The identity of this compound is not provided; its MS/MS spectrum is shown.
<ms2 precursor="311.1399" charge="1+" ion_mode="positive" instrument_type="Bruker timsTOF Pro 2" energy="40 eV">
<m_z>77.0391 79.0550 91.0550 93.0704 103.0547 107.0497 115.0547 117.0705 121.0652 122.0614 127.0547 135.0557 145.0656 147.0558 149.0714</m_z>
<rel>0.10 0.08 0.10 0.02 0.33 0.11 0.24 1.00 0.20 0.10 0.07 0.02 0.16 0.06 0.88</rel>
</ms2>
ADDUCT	[M+H]+
FORMULA	C18H18N2O3
SMILES	Cc1cc(-c2noc(CC(O)Cc3ccccc3)n2)ccc1O
